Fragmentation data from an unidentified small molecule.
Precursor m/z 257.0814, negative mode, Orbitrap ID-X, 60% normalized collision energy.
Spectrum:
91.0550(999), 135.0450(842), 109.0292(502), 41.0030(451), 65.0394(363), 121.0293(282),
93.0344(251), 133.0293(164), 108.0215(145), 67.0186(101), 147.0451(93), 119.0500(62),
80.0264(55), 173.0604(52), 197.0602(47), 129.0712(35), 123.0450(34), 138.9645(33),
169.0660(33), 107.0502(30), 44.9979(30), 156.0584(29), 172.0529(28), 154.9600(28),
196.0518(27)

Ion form [M-H]-; neutral M computed as 257.0814 + 1.0073 = 258.0887.
Candidates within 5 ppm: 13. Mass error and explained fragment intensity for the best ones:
C10H15ClN4O2 +1.3 ppm, 99%
C9H15N4O3P +1.9 ppm, 99%
C15H14O4 -2.1 ppm, 99%
C8H11FN6O3 +3.9 ppm, 99%
C8H14N6O2S -4.7 ppm, 94%
Fragment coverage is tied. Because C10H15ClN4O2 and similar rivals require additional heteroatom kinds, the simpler C15H14O4 is chosen (-2.1 ppm; RDBE 9).
Which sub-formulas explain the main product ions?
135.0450 C8H7O2-, loss of C7H6O2
109.0292 C6H5O2-, loss of C9H8O2
91.0550 C7H7-, loss of C8H6O4
65.0394 C5H5-, loss of C10H8O4
41.0030 C2HO-, loss of C13H12O3
Substructure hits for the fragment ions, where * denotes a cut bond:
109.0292 *c1ccc(O)cc1O
Answer: Demethylvestitol, (R)-; C15H14O4; Oc1ccc(C2COc3cc(O)ccc3C2)c(O)c1
Natural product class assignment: Shikimates and Phenylpropanoids / Isoflavonoids
Q: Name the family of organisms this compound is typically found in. Fabaceae
